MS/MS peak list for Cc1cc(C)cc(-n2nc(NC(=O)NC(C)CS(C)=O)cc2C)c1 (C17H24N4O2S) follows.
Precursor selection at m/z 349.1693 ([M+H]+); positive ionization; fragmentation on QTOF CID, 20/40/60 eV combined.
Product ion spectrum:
productMz: 228.114 | ab: 100
productMz: 202.134 | ab: 8
productMz: 160.106 | ab: 5
productMz: 159.093 | ab: 9
productMz: 158.097 | ab: 11
productMz: 145.088 | ab: 11
productMz: 144.078 | ab: 6
productMz: 122.064 | ab: 22
CCS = 190.7
